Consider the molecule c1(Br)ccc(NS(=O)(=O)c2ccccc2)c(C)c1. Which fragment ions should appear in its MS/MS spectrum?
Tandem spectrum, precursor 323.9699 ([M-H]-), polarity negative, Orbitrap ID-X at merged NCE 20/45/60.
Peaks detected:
323.9699 100
141.0010 91
63.9620 30
78.9184 15
93.0341 8
